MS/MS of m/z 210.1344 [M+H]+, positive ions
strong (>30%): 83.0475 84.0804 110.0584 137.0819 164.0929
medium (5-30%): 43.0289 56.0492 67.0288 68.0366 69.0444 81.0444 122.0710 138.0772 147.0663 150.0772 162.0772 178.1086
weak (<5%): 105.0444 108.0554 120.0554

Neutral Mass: 209.1277
Formula: C9H15N5O
Class: Organonitrogen compounds / Amines
Groups: piperidine, pyrimidine
Name: minoxidil
Smiles: N=c1nc(N2CCCCC2)cc(N)n1O
Instrument: Orbitrap ID-X
Collision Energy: NCE 60%
